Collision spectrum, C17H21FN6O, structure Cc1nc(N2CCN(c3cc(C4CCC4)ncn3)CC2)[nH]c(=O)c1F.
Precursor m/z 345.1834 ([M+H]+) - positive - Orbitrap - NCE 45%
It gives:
345.1830; 26.0 = C17H22FN6O+ | 317.1520; 100.0 = C15H18FN6O+ | 196.0880; 16.9 = C9H11FN3O+ | 176.1183; 11.0 = C10H14N3+ | 174.1026; 3.4 = C10H12N3+ | 170.0724; 21.4 = C7H9FN3O+ | 150.1024; 2.0 = C8H12N3+ | 148.0869; 73.6 = C8H10N3+ |
122.0712; 4.9 = C6H8N3+
